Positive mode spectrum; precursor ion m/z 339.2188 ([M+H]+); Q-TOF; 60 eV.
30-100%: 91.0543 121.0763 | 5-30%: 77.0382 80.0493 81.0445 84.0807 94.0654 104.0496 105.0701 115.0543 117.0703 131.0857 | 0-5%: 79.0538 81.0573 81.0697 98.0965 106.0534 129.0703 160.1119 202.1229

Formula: C20H26N4O
Smiles: CC1(c2ccccc2)CCCN(C(=O)NC2CCCc3cn[nH]c32)C1
